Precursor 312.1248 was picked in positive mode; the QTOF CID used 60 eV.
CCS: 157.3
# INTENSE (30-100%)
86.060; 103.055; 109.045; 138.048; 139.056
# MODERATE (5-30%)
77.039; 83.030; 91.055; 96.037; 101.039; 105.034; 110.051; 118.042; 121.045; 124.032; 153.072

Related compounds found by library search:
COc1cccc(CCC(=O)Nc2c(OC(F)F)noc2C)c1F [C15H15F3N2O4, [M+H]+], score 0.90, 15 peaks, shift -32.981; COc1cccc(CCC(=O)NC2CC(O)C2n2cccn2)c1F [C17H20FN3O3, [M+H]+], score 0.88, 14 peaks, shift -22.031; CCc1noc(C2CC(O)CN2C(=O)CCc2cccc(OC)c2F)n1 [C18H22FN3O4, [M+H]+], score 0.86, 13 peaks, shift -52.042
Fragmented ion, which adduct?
[M+H]+
Which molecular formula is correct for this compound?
C15H18FNO5
Structure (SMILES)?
COc1cccc(CCC(=O)N2CCOC(C(=O)O)C2)c1F
